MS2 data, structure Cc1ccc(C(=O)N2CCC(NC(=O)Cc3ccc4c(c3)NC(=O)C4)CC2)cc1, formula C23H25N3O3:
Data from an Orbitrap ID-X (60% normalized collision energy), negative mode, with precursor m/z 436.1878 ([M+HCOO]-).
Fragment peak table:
    146.062=100 C9H8NO-
    145.054=6 C9H7NO-
    144.046=3 C9H6NO-
    118.067=5 C8H8N-
    44.998=4
